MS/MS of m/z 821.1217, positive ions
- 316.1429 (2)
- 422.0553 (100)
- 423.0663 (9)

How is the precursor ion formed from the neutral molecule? [2M+Na]+
What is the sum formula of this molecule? C16H18ClN3O5S
Elemental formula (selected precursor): C32H36Cl2N6NaO10S2+
Instrument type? Bruker timsTOF Pro 2
Energy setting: 20/40/60 eV combined
CCS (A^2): 282.8
